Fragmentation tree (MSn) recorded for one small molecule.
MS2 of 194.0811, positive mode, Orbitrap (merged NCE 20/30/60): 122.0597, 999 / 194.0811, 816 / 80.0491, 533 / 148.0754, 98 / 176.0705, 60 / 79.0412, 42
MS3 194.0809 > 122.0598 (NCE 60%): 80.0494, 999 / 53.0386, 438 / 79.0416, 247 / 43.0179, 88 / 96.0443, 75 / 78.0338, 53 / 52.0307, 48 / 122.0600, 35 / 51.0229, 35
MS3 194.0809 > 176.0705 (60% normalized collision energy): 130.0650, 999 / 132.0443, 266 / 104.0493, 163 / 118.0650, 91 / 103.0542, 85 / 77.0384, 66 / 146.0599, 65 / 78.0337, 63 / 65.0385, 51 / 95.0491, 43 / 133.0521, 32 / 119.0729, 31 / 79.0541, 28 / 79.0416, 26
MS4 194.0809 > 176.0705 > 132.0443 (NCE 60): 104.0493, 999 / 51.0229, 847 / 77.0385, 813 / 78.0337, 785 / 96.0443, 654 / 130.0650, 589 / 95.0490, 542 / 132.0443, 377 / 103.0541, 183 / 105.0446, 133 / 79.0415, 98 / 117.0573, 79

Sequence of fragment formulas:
C10H12NO3+ -(C3H4O2)-> C7H8NO+
C10H12NO3+ -(H2O)-> C10H10NO2+ -(C2H4O)-> C8H6NO+
{"adduct": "[M+H]+", "formula": "C10H11NO3", "smiles": "O=C(O)C1CC(O)(c2cccnc2)C1"}
